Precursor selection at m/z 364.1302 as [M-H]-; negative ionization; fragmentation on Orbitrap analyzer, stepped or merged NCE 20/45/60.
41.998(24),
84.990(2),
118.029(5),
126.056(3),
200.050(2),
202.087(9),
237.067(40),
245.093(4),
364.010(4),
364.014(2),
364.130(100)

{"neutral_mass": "365.1376", "formula": "C20H19N3O4", "fragments": "237.067 C14H9N2O2-, 126.056 C6H8NO2-, 41.998 CNO-", "rdbe": "13", "smiles": "c1cc(C(=O)NC(CO)C2CC2)cc2[nH]c(=O)n(-c3ccccc3)c(=O)c12"}
